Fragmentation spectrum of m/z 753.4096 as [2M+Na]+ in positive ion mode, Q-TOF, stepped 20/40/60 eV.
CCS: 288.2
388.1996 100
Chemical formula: C22H27N3O2
Annotate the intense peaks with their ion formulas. 388.1996 C22H27N3NaO2+
